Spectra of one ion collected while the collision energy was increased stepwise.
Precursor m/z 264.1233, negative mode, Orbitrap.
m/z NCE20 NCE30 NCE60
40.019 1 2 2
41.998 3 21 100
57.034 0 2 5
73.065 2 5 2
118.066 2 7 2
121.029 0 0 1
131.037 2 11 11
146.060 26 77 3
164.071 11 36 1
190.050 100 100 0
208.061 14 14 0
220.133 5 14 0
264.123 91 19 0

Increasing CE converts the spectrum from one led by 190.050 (C10H8NO3-) to one led by 41.998 (CNO-).
Question: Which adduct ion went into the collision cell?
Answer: [M-H]-
Question: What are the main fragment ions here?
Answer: 220.133 C13H18NO2-, 208.061 C10H10NO4-, 190.050 C10H8NO3-, 164.071 C9H10NO2-, 146.060 C9H8NO-, 131.037 C8H5NO-, 41.998 CNO-
Question: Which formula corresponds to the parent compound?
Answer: C14H19NO4
Question: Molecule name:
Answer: (S)-3-(1-TERT-BUTOXYCARBONYLAMINO-ETHYL)-BENZOIC ACID
Question: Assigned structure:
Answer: CC(NC(=O)OC(C)(C)C)c1cccc(C(=O)O)c1
